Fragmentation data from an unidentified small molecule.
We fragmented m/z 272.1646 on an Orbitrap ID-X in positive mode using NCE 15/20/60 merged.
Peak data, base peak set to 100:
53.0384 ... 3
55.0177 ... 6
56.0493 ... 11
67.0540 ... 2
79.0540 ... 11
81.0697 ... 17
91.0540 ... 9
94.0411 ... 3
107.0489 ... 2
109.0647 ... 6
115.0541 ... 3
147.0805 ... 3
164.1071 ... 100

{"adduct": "[M+H]+", "precursor_ion": "C17H22NO2+", "formula": "C17H21NO2", "rdbe": "8", "smiles": "c1cc(OC)ccc1C1(NC(=O)C2CC2C2CC2)CC1"}
